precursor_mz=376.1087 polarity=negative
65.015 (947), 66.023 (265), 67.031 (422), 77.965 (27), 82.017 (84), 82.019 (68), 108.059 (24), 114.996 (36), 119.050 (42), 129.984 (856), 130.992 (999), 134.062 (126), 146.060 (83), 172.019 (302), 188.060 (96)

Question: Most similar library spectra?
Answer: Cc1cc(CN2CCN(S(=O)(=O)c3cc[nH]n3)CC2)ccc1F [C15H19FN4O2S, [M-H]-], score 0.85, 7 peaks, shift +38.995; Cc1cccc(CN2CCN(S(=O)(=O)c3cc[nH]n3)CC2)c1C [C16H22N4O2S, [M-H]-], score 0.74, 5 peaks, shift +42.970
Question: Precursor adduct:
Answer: [M-H]-
Question: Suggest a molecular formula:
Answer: C16H19N5O4S
Question: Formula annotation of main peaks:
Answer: 146.060 C9H8NO-; 134.062 C8H8NO-; 130.992 C3H3N2O2S-; 119.050 C8H7O-; 114.996 C3H3N2OS-; 67.031 C3H3N2-; 66.023 C3H2N2-; 65.015 C3HN2-
Question: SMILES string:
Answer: C1CN(C(=O)c2cccc(C(=O)NC)c2)CCN1S(=O)(=O)c1cc[nH]n1
Question: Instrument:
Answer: Bruker timsTOF Pro 2
Question: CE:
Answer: 60 eV
Question: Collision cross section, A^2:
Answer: 179.4
